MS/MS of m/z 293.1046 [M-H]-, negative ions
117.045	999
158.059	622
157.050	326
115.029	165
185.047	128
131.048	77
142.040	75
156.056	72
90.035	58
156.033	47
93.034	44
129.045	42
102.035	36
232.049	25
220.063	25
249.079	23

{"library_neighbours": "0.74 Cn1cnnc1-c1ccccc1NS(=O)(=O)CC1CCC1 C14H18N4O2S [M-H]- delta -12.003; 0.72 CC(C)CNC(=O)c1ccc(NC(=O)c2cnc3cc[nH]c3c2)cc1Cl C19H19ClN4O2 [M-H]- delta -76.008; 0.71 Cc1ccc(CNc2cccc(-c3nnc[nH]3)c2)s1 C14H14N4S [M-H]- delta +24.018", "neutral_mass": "294.1117", "formula": "C16H14N4O2", "fragments": "185.047 C9H5N4O-, 157.050 C8H5N4-, 142.040 C8H4N3-", "smiles": "COc1ccccc1C(=O)Nc1ccccc1-c1nnc[nH]1", "instrument": "Bruker timsTOF Pro 2", "collision_energy": "60 eV", "ccs": "231.3"}
